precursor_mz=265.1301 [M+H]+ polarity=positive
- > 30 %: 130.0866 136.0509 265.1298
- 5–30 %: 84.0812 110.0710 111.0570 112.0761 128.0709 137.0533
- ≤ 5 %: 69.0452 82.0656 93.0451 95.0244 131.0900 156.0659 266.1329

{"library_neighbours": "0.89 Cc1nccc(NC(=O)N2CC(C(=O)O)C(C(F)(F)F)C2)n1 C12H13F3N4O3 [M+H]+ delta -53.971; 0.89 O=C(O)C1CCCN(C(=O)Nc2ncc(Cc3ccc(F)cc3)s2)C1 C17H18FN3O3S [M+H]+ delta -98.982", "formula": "C12H16N4O3", "fragments": "136.0509 C6H6N3O+; 130.0866 C6H12NO2+; 84.0812 C5H10N+", "rdbe": "7", "smiles": "Cc1nccc(NC(=O)N2CCC(C)(C(=O)O)C2)n1", "instrument": "Bruker timsTOF Pro 2", "collision_energy": "stepped 20/40/60 eV", "ccs": "165.1"}
